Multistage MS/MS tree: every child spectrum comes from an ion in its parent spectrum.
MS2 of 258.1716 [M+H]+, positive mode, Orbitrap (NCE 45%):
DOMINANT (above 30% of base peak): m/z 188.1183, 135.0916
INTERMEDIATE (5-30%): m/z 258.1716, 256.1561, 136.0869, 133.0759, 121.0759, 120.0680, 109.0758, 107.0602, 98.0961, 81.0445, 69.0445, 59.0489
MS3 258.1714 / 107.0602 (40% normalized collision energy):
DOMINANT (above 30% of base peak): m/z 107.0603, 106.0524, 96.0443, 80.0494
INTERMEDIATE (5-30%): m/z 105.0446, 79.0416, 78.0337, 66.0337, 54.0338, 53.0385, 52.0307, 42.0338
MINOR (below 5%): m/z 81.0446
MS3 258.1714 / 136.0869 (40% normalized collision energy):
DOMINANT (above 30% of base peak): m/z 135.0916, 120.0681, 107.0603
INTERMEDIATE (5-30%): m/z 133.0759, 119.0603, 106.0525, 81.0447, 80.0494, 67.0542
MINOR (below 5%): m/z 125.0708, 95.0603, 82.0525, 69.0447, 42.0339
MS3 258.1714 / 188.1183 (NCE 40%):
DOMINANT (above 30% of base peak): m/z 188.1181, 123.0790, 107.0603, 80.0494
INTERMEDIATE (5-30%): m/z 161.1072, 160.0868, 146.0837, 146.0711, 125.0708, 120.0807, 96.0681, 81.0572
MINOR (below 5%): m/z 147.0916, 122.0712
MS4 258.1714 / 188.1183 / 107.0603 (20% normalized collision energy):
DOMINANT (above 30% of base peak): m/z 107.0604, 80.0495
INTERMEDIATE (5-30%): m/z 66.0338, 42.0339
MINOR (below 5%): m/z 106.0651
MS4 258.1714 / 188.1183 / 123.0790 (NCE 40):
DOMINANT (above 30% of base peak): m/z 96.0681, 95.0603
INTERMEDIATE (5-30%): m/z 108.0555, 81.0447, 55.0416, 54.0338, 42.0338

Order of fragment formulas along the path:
C14H20N5+, minus C8H13N3 gives C6H7N2+
C14H20N5+, minus C7H10N2 gives C7H10N3+
C14H20N5+, minus C3H6N2 gives C11H14N3+, minus C5H7N gives C6H7N2+
C14H20N5+, minus C3H6N2 gives C11H14N3+, minus C5H5 gives C6H9N3+
formula: C14H19N5
smiles: Cc1cnc(C)c(N2CCC(c3ncc[nH]3)CC2)n1
